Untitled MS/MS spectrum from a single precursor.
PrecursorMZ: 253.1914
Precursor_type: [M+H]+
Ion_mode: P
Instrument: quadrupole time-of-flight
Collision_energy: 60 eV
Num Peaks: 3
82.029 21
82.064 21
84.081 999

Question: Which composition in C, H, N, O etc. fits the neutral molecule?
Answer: C14H24N2O2
Question: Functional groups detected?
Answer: amide, tertiary amine, piperidine, pyrrolidine
Question: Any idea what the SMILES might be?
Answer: O=C(C1CCOC1)N1CCCC(N2CCCC2)C1
Question: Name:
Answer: 1-(oxolane-3-carbonyl)-3-(pyrrolidin-1-yl)piperidine
